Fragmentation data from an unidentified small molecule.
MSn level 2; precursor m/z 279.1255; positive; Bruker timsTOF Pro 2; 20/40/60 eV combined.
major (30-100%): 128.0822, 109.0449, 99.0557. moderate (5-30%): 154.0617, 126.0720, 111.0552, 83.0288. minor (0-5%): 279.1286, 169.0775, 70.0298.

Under [M+H]+, neutral M equals 279.1255 - 1.0073 = 278.1182 Da.
formula_candidates=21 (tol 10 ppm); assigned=C13H15FN4O2; error=+1.1 ppm; rdbe=8
Interpretation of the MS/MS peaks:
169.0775 C8H10FN2O+, loss of C5H6N2O
154.0617 C6H8N3O2+, loss of C7H8FN
128.0822 C5H10N3O+, loss of C8H6FNO
126.0720 C7H9FN+, loss of C6H7N3O2
111.0552 C5H7N2O+, loss of C8H9FN2O
109.0449 C7H6F+, loss of C6H10N4O2; fluorobenzyl
99.0557 C4H7N2O+, loss of C9H9FN2O
This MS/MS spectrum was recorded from Cc1noc(CCNC(=O)NCc2ccccc2F)n1, which has the formula C13H15FN4O2.
